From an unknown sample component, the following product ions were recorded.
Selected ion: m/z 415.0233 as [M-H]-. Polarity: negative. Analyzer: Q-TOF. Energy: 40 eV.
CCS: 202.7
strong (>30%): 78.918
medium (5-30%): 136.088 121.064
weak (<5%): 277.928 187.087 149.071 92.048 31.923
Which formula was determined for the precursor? C18H16BrN4OS-
Which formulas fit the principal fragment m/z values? 136.088 C7H10N3-; 78.918 Br-
Informative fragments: 78.918 = bromide
Give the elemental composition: C18H17BrN4OS
Translate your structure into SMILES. Cn1nc2c(c1NC(=O)Cc1csc(-c3cccc(Br)c3)n1)CCC2
